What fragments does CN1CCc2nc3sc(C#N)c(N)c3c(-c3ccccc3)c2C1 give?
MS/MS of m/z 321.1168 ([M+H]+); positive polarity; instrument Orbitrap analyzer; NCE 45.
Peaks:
idx,peak_mz,RA
1,44.0493,42
2,245.0948,4
3,261.0480,12
4,277.0670,4
5,278.0747,100
6,280.0905,27
7,292.0904,49
8,321.1144,14
